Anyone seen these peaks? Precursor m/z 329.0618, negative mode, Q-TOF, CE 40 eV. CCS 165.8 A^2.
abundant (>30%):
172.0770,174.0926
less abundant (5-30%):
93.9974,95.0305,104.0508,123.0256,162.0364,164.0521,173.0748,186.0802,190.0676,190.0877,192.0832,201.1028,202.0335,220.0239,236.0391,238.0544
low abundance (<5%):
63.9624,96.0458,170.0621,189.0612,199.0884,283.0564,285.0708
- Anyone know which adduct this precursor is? [M-H]-
- Which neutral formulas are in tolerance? C21H11FO3 (-0.4 ppm), C13H15FN2O5S (+1.5 ppm), C9H15FN2O10 (-6.0 ppm), C13H22Cl2FO2P (-8.4 ppm), C9H17ClFN4O4P (+9.3 ppm); 89 CHNOPSFCl formulas within 10 ppm
- Assigned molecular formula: C13H15FN2O5S
- Degree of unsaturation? 7
- Tentative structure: N(C)S(=O)(=O)c1cc(C(=O)N2CCCC2C(=O)O)ccc1F
